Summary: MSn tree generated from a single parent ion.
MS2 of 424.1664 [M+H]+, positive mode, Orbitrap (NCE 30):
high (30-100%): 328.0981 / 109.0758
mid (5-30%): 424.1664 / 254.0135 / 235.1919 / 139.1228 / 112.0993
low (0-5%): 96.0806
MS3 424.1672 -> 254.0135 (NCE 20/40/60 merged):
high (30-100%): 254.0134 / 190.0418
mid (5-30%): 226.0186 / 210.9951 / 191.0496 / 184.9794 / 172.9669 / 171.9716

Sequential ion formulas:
C20H28Cl2N5O+ -(C8H18N4)-> C12H10Cl2NO+
1. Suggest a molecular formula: C20H27Cl2N5O
2. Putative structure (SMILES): CCn1ccnc1CN1CCCN(C(C)C(=O)Nc2cccc(Cl)c2Cl)CC1
